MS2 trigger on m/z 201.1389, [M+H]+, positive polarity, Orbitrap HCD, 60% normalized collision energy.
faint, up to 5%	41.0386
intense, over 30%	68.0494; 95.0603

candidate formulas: C13H16N2 (+1.4 ppm), C10H17FN2O (-4.3 ppm)
formula: C13H16N2
precursor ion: C13H17N2+
smiles: Cc1cccc(C(C)c2cnc[nH]2)c1C
